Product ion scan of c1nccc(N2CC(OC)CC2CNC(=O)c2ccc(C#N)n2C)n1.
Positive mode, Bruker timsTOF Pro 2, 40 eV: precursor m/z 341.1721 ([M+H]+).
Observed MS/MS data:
BEGIN PEAKS
Mz = 96.0564, ab = 5, assignment = C4H6N3+
Mz = 108.0561, ab = 9, assignment = C5H6N3+
Mz = 120.0564, ab = 16, assignment = C6H6N3+
Mz = 121.0639, ab = 10
Mz = 133.0402, ab = 100, assignment = C7H5N2O+
Mz = 133.0763, ab = 3, assignment = C8H9N2+
Mz = 134.0724, ab = 4, assignment = C7H8N3+
Mz = 137.0586, ab = 14
Mz = 146.0714, ab = 3, assignment = C8H8N3+
Mz = 148.0872, ab = 4, assignment = C8H10N3+
Mz = 149.0948, ab = 4
Mz = 152.0825, ab = 18, assignment = C7H10N3O+
Mz = 160.0875, ab = 54, assignment = C9H10N3+
Mz = 192.1141, ab = 22, assignment = C10H14N3O+
Mz = 235.1195, ab = 3, assignment = C11H15N4O2+
Mz = 341.1733, ab = 11, assignment = C17H21N6O2+
END PEAKS
